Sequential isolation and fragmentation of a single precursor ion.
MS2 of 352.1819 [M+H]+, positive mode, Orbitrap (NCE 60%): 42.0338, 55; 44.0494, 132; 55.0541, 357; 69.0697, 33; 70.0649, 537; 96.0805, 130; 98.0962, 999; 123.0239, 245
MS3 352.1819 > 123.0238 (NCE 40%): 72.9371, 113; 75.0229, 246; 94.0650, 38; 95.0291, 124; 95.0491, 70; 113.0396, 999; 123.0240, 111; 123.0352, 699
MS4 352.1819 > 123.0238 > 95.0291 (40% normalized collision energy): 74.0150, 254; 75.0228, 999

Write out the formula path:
C21H23FN3O+ -(C14H19N3)-> C7H4FO+ -(CO)-> C6H4F+
1. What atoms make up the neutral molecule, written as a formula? C21H22FN3O
2. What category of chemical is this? Indoles and derivatives / Indoles
3. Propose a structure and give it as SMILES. CN1CCC(c2c[nH]c3ccc(NC(=O)c4ccc(F)cc4)cc23)CC1
